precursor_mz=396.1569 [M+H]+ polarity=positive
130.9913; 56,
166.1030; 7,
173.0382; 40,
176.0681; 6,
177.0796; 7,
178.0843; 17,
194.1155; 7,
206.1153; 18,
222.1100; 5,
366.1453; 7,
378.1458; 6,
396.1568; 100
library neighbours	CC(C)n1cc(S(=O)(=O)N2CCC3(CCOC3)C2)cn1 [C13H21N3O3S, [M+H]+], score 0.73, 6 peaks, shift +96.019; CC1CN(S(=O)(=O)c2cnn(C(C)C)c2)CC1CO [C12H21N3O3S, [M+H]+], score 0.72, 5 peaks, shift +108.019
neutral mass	395.1490
candidate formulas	C10H24ClF2N7O5 (+0.2 ppm), C16H24F3N3O3S (+1.5 ppm), C15H23F2N3O7 (-2.0 ppm); 122 CHNOPSFCl formulas within 10 ppm
formula	C16H24F3N3O3S
groups	sulfonamide; piperidine; pyrazole; trifluoromethyl
smiles	CC(C)n1cc(S(=O)(=O)N2CCC(C(F)(F)F)C3(CCOCC3)C2)cn1
name	2-{[1-(propan-2-yl)-1H-pyrazol-4-yl]sulfonyl}-5-(trifluoromethyl)-9-oxa-2-azaspiro[5.5]undecane
instrument	Bruker timsTOF Pro 2
collision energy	stepped 20/40/60 eV
ccs	191.1
